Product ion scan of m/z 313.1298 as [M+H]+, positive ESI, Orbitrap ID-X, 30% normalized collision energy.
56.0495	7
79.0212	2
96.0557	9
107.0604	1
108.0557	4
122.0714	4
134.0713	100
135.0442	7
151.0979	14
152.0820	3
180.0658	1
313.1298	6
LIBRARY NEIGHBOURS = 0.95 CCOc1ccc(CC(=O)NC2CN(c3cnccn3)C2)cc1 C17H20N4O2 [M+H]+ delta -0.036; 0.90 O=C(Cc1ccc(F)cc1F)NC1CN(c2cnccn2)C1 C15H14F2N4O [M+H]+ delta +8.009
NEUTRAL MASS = 312.1222
FORMULA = C16H16N4O3
PRECURSOR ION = C16H17N4O3+
DIAGNOSTIC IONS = 135.0442 = methylenedioxybenzyl or methoxybenzoyl
GROUPS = amide, benzene ring, pyrimidine
SMILES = O=C(Cc1ccc2c(c1)OCO2)N1CC(Nc2ccncn2)C1
NAME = 2-(2H-1,3-benzodioxol-5-yl)-1-{3-[(pyrimidin-4-yl)amino]azetidin-1-yl}ethan-1-one
